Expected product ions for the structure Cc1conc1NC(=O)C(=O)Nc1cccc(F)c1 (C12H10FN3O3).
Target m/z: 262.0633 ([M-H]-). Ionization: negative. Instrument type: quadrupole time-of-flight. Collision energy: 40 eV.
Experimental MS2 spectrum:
High, over 30%	110.0414
Mid, 5 to 30%	90.0355	97.0408
Low, up to 5%	82.0295	206.0403
